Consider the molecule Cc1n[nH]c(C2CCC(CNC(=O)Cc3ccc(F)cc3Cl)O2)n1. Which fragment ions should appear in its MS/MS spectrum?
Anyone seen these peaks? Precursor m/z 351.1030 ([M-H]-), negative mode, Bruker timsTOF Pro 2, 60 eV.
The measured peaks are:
Dominant, > 30 %	122.0730
Intermediate, 5–30 %	120.0567 181.1096
Minor, ≤ 5 %	122.0236
CCS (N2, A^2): 186.4
